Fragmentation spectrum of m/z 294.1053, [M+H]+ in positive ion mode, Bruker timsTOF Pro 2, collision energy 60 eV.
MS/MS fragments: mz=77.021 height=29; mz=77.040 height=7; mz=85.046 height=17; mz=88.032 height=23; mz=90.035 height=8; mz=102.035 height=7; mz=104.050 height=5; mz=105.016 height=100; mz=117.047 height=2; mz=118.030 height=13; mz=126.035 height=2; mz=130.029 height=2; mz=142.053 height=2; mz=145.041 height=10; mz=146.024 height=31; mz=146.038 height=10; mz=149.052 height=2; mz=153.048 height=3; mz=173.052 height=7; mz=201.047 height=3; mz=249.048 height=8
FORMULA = C14H13F2N3O2
SMILES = NC(=O)c1ccc(-c2noc(C3(C(F)F)CCC3)n2)cc1
NAME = 4-{5-[1-(difluoromethyl)cyclobutyl]-1,2,4-oxadiazol-3-yl}benzamide
